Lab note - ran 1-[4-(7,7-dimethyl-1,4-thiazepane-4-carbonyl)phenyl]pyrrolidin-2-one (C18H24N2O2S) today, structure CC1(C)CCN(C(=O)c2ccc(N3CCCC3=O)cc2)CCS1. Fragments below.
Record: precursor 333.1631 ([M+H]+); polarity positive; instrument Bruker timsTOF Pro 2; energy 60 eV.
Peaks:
strong (>30%): 104.050 117.058 120.045 132.045 160.076 188.072
medium (5-30%): 105.057 115.055
CCS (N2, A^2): 184.1
